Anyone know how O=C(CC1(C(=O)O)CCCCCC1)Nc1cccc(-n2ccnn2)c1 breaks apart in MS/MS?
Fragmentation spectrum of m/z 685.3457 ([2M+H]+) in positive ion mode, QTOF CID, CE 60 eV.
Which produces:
343.177, 51 C18H23N4O3+
325.167, 42 C18H21N4O2+
297.171, 100 C17H21N4O+
269.165, 95
227.153, 9
203.093, 4 C10H11N4O+
175.088, 11
161.082, 31 C8H9N4+
159.055, 7
137.096, 6 C9H13O+
135.093, 7
133.077, 31
111.117, 13 C8H15+
109.102, 5 C8H13+
95.086, 22 C7H11+
Collision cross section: 257.9
